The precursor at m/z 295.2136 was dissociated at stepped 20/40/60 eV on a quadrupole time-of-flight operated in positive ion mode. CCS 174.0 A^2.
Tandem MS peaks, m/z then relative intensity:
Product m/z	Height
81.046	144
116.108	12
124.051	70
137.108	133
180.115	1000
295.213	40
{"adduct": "[M+H]+", "fragments": "180.115 C9H14N3O+, 137.108 C8H13N2+, 124.051 C5H6N3O+, 81.046 C4H5N2+", "formula": "C15H26N4O2", "smiles": "C(C)C1COCCN1C(=O)NCc1nccn1CC(C)C"}
